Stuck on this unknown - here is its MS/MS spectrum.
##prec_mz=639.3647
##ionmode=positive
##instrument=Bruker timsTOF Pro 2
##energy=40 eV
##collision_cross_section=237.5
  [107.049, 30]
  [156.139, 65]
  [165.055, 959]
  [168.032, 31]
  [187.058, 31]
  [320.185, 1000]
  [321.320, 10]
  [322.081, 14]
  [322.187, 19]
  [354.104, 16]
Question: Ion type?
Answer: [2M+H]+
Question: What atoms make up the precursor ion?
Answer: C36H51N2O8+
Question: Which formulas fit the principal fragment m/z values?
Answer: 320.185 C18H26NO4+; 165.055 C9H9O3+; 156.139 C9H18NO+; 107.049 C7H7O+
Question: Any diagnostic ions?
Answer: 107.049 = hydroxybenzyl
Question: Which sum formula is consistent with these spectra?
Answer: C18H25NO4
Question: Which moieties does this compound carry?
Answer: carboxylic acid, amide, benzene ring
Question: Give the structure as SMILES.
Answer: C1CCCCCC1C(=O)N(C)Cc1ccc(OCC(=O)O)cc1
